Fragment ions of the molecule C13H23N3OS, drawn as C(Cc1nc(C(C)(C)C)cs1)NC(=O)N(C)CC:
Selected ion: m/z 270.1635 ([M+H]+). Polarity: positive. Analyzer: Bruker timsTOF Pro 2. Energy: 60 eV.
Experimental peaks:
99.0263 5
112.0222 9 C5H6NS+
125.0294 3 C6H7NS+
138.0376 23 C7H8NS+
140.0534 29 C7H10NS+
152.0535 100 C8H10NS+
155.0769 15 C8H13NS+
168.0852 22 C9H14NS+
195.0591 3 C9H11N2OS+
